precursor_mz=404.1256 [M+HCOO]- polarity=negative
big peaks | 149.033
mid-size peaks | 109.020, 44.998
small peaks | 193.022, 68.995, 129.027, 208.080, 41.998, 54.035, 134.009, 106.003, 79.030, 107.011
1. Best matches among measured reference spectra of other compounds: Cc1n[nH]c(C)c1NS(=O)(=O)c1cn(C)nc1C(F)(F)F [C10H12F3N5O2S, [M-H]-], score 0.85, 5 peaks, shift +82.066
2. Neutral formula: C16H20F3N3OS
3. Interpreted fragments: 149.033 C5H4F3N2-; 129.027 C5H3F2N2-; 109.020 C5H2FN2-; 68.995 CF3-; 41.998 CNO-
4. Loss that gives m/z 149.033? C12H17NO3S
5. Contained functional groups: amide; thiophene; pyrazole; trifluoromethyl
6. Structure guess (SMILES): CC(C)CC(C)c1sccc1NC(=O)c1cn(C)nc1C(F)(F)F
7. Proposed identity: Penthiopyrad
8. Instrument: Orbitrap ID-X
9. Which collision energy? 60% (normalized)
